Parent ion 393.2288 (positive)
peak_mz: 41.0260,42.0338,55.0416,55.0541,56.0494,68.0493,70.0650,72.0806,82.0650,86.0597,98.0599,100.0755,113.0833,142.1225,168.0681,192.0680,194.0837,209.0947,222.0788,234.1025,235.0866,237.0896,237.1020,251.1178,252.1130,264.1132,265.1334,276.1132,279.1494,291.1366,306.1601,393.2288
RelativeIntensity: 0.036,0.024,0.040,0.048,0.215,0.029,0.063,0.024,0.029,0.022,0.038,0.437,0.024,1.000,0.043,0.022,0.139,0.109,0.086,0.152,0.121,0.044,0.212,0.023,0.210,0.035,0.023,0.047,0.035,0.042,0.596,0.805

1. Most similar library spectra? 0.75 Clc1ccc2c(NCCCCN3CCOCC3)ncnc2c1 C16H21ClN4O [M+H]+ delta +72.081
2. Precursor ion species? [M+H]+
3. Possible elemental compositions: C16H33F4N2O2P (-0.1 ppm), C14H30FN8O2P (+0.5 ppm), C23H28N4O2 (+0.8 ppm), C20H34F2O3S (+4.7 ppm); 29 CHNOPSFCl formulas within 5 ppm
4. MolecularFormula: C23H28N4O2
5. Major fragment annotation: 306.1601 C19H20N3O+, 142.1225 C8H16NO+, 100.0755 C5H10NO+
6. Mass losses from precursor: C4H9NO (morpholine) to 306.1601
7. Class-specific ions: 100.0755 = methylene-morpholinium
8. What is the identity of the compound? 2-(4-METHOXYPHENYL)-N-[1-(MORPHOLIN-4-YL)BUTAN-2-YL]QUINAZOLIN-4-AMINE
9. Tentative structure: O1CCN(CC(CC)Nc2nc(-c3ccc(OC)cc3)nc3ccccc23)CC1
10. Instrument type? Orbitrap ID-X, MSn scans merged into one pseudo-MS2
11. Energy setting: NCE 20/40/45/60 merged
